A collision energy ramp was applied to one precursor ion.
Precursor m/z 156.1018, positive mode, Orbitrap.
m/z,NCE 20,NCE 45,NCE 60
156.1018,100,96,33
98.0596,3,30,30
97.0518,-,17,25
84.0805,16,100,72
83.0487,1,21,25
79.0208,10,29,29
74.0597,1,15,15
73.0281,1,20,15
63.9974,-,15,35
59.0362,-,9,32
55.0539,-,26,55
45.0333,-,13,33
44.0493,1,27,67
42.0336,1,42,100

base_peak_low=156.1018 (C8H14NO2+); base_peak_high=42.0336 (C2H4N+)
Adduct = [M+H]+
Formula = C8H13NO2
Np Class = Alkaloids > Ornithine alkaloids
Smiles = CN1C2CC(O)CC1C1OC12
Name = Scopine
